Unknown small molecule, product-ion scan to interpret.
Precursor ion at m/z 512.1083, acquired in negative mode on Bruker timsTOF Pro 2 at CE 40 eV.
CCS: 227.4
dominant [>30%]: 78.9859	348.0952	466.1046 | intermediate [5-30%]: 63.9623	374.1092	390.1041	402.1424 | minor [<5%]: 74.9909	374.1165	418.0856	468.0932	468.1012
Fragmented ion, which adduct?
[M+HCOO]-
Which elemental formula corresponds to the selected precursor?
C22H27ClN3O5S2-
Formula:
C21H26ClN3O3S2
Which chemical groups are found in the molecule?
amide, tertiary amine, benzene ring, piperazine, thiophene, aryl chloride
Compound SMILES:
O=C(CN1CCN(Cc2ccc(-c3ccccc3Cl)s2)CC1)NC1CCS(=O)(=O)C1
